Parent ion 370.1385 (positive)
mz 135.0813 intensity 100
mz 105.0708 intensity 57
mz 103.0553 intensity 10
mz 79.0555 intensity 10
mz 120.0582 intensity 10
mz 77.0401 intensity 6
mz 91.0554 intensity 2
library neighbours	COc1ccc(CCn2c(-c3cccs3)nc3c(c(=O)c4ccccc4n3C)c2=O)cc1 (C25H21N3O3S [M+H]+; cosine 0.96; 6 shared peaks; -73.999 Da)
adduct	[M+H]+
candidate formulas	C14H20ClN7O3 (-1.1 ppm), C17H18F3N3O3 (+3.2 ppm), C17H24ClN3O2S (+9.3 ppm); 93 CHNOPSFCl formulas within 10 ppm
formula	C17H18F3N3O3
smiles	COc1ccccc1CCN(C)C(=O)c1ccc(OCC(F)(F)F)nn1
instrument	Bruker timsTOF Pro 2
collision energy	40 eV
ccs	175.6
